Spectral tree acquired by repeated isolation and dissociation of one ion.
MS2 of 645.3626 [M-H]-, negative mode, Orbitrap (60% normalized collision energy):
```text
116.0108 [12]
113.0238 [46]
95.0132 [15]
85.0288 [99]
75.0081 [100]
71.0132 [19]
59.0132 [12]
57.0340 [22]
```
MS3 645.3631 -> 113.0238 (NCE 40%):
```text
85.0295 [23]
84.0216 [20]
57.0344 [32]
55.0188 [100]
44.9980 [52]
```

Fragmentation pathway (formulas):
C36H53O10- -(C31H48O7)-> C5H5O3-
{"formula": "C36H54O10", "class": "Lipids and lipid-like molecules > Prenol lipids", "smiles": "CC1(C(=O)O)CCC2(C)CCC3(C)C(=CC(=O)C4C5(C)CCC(OC6OC(C(=O)O)C(O)C(O)C6O)C(C)(C)C5CCC43C)C2C1", "name": "Monoglucuronylglycyrrhetinic acid"}
